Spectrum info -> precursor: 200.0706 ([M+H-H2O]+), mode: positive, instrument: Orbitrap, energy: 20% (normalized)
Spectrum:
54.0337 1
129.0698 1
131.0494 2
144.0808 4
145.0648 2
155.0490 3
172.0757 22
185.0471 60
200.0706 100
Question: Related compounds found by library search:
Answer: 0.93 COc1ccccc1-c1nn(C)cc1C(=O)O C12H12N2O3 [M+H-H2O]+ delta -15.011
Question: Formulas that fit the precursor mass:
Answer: C12H11NO3 (0.0 ppm), C10H13F2NS (+1.0 ppm), C7H12ClN5O (+3.9 ppm), C7H14F3NOS (-4.3 ppm); 5 CHNOPSFCl formulas within 5 ppm
Question: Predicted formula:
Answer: C12H11NO3
Question: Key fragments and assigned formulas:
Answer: 185.0471 C11H7NO2+; 172.0757 C11H10NO+; 144.0808 C10H10N+
Question: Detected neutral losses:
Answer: CH3 (a methyl radical) to 185.0471, CO (carbon monoxide) to 172.0757
Question: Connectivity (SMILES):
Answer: COc1ccccc1-c1c[nH]cc1C(=O)O
